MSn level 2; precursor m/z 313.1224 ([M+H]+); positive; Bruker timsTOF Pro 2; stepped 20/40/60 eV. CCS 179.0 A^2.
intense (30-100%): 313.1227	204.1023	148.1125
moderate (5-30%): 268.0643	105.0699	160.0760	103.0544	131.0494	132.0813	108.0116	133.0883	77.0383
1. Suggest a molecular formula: C14H20N2O4S
2. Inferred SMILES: CC(C(=O)N1CC(O)C1)c1ccc(S(=O)(=O)N(C)C)cc1
